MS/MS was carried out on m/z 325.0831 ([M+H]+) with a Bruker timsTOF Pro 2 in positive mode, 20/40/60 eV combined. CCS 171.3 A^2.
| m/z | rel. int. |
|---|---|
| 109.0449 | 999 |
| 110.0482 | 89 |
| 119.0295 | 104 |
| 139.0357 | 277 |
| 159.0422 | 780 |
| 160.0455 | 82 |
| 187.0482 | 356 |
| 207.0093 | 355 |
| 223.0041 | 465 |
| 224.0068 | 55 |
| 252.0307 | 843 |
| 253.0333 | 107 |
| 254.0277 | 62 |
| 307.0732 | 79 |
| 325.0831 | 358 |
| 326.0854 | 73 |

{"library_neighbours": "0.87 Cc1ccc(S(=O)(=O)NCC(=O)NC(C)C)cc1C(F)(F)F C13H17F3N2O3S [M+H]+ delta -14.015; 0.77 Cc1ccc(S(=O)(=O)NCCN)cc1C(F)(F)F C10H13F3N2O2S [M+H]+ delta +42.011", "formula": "C12H15F3N2O3S", "fragments": "252.0307 C9H9F3NO2S+, 223.0041 C8H6F3O2S+, 207.0093 C8H6F3OS+, 159.0422 C8H6F3+, 139.0357 C8H5F2+", "groups": "amide, sulfonamide, benzene ring, trifluoromethyl", "smiles": "CNC(=O)CCNS(=O)(=O)c1ccc(CC(F)(F)F)cc1"}
